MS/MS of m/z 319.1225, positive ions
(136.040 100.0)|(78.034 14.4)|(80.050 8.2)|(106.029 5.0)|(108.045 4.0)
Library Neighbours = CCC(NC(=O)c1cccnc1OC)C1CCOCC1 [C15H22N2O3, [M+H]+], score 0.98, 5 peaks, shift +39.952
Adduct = [M+H]+
Candidate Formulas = C7H20ClFN8OS (-0.3 ppm), C15H18N4O2S (+0.6 ppm), C12H24F2O3S2 (+5.4 ppm), C7H14F4N8O2 (-7.4 ppm); 57 CHNOPSFCl formulas within 10 ppm
Formula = C15H18N4O2S
Fragments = 136.040 C7H6NO2+, 108.045 C6H6NO+, 106.029 C6H4NO+, 80.050 C5H6N+, 78.034 C5H4N+
Rdbe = 9
Groups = amide; methoxy; pyridine; piperazine; thiazole
Name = 1-(2-methoxypyridine-3-carbonyl)-4-(4-methyl-1,3-thiazol-2-yl)piperazine
Smiles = s1cc(C)nc1N1CCN(C(=O)c2cccnc2OC)CC1
Instrument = Bruker timsTOF Pro 2
Collision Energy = 40 eV
Ccs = 175.6
